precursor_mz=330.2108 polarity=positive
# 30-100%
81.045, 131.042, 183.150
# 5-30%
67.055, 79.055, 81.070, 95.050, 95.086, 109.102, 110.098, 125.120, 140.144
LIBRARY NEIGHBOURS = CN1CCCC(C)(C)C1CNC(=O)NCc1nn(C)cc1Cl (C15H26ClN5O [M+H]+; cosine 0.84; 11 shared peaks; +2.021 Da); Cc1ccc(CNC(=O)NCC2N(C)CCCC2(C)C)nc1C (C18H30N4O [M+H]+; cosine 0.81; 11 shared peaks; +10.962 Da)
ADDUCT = [M+H]+
CANDIDATE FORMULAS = C15H25F2N5O (+2.5 ppm), C13H30F2N3O2P (-2.6 ppm), C14H29F2NO5 (+6.5 ppm), C12H29F2N5OS (-7.8 ppm); 14 CHNOPSFCl formulas within 10 ppm
FORMULA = C15H25F2N5O
PRECURSOR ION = C15H26F2N5O+
FRAGMENTS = 183.150 C10H19N2O+, 131.042 C5H5F2N2+, 110.098 C7H12N+, 109.102 C8H13+, 67.055 C5H7+
SMILES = CN1CCCC(C)(C)C1CNC(=O)NCc1nccn1C(F)F
INSTRUMENT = Bruker timsTOF Pro 2
COLLISION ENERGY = 60 eV
CCS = 174.9
